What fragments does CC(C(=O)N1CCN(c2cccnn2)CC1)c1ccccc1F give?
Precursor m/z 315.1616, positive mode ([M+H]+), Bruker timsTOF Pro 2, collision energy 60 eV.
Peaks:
# m/e;relative abundance %
77.040;39
81.046;4
95.061;5
96.057;10
103.055;100
122.072;29
123.061;41
148.088;9
CCS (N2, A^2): 169.3
